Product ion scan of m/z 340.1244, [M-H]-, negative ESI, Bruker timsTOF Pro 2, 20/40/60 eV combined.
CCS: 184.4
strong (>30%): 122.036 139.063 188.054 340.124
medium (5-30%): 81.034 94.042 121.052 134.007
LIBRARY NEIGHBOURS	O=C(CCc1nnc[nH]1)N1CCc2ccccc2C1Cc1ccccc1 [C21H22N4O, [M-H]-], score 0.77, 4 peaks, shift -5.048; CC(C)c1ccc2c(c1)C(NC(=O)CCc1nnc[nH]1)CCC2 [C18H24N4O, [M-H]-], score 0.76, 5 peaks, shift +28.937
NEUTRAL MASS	341.1310
FORMULA	C17H19N5OS
RDBE	11
SMILES	O=C(CCc1nnc[nH]1)N1CCCC(c2nc3ccccc3s2)C1
